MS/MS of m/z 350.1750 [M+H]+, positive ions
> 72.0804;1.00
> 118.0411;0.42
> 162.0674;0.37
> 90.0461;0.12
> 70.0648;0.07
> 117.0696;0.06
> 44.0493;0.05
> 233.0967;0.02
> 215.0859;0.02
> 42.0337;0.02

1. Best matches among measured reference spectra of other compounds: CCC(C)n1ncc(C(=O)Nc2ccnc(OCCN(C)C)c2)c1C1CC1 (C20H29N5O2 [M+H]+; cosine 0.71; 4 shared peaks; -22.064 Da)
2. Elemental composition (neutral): C22H23NO3
3. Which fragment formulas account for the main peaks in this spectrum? 162.0674 C10H10O2+, 118.0411 C8H6O+, 90.0461 C7H6+, 72.0804 C4H10N+, 70.0648 C4H8N+
4. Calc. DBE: 12
5. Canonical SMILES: CN(C)CCOC(=O)c1ccc(COc2cccc3ccccc23)cc1
6. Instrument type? Orbitrap ID-X
7. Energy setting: NCE 60%
